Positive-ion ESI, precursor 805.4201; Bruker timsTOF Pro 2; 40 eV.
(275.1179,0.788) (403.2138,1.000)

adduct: [2M+H]+
neutral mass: 402.2056
formula: C24H26N4O2
smiles: Cc1ccc(-c2nn(-c3ccccc3)cc2C(=O)N2CCC(C(N)=O)CC2)c(C)c1
name: 1-[3-(2,4-dimethylphenyl)-1-phenyl-1H-pyrazole-4-carbonyl]piperidine-4-carboxamide
